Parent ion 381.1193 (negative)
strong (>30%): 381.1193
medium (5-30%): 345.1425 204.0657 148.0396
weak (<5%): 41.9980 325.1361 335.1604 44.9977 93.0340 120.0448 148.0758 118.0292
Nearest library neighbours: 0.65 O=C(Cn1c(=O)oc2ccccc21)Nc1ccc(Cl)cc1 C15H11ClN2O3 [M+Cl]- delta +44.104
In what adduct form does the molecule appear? [M+Cl]-
Monoisotopic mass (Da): 346.1504
Which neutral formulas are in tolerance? C21H24ClFO (-0.2 ppm), C13H26Cl2F2N4 (-1.0 ppm), C16H21F3N2O3 (-1.5 ppm), C19H20F2N2O2 (+1.8 ppm); 33 CHNOPSFCl formulas within 5 ppm
Neutral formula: C16H21F3N2O3
Neutral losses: ClH (hydrogen chloride) to 345.1425
List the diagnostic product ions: 41.9980 = cyanate
Does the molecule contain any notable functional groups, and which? alcohol; urea; benzene ring; trifluoromethyl
2D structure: CC(C)C(NC(=O)NC1c2ccccc2OCC1CO)C(F)(F)F
MS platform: Orbitrap ID-X
Collision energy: NCE 15/20/60 merged
